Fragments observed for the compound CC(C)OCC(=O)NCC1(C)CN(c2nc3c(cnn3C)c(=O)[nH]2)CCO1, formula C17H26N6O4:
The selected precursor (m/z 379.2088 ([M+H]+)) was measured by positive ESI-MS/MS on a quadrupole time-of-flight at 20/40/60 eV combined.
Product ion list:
# LARGE (>30%)
379.209 337.162 262.130 192.088 149.046
# MEDIUM (5-30%)
279.157 244.120 222.099 218.104 210.099 193.084 150.043 139.087 124.051
# SMALL (<5%)
250.130 248.114 190.073 178.073 175.062 128.071
